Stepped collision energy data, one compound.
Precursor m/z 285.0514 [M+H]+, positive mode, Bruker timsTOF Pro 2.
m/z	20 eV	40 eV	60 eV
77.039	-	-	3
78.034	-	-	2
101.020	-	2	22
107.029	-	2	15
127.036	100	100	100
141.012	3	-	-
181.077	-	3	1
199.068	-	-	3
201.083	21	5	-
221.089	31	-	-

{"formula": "C12H10F2N2O2S", "smiles": "O=S(=O)(Cc1ccc(F)cc1F)Nc1ccccn1", "name": "1-(2,4-difluorophenyl)-N-(pyridin-2-yl)methanesulfonamide"}
